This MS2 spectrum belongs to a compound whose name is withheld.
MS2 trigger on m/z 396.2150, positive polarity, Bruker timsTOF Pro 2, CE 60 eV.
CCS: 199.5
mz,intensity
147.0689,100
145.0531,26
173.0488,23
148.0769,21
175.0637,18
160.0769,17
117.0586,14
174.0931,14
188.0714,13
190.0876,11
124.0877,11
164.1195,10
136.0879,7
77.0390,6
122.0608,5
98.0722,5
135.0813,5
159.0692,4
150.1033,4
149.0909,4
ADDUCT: [M+H]+
FORMULA: C20H25N7O2
GROUPS: amide, methoxy, benzene ring, piperidine
SMILES: CCc1nc(C2CCN(C(=O)c3nnn(-c4ccc(OC)cc4)c3C)CC2)n[nH]1
